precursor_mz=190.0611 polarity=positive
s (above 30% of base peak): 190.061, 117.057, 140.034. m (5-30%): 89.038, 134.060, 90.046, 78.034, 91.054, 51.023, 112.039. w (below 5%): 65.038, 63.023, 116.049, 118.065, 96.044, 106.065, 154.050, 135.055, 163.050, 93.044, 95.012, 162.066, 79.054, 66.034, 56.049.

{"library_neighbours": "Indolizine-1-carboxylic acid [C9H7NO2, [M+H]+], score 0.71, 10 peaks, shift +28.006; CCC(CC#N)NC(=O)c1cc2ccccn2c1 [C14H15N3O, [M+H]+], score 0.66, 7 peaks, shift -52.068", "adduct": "[M+H]+", "candidate_formulas": "C9H7N3O2 (0.0 ppm), C6H11ClF3N (+3.2 ppm), C4H10F3N3S (-4.9 ppm)", "formula": "C9H7N3O2", "precursor_ion": "C9H8N3O2+", "rdbe": "8", "name": "6-(1H-pyrazol-1-yl)nicotinic acid", "smiles": "O=C(O)c1ccc(-n2cccn2)nc1", "instrument": "Orbitrap ID-X, MSn scans merged into one pseudo-MS2", "collision_energy": "merged NCE 20/40/45/60"}
